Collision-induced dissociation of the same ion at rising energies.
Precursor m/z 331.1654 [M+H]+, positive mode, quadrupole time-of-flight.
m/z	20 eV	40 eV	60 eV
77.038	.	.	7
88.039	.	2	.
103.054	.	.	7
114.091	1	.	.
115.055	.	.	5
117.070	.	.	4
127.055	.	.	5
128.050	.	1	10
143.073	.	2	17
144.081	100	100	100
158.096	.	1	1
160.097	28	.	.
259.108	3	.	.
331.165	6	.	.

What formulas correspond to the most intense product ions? 160.097 C7H14NO3+, 144.081 C10H10N+, 143.073 C10H9N+. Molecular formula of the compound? C18H22N2O4. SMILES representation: Cn1cc(CC(=O)N(CC(=O)O)C2CCOCC2)c2ccccc21.
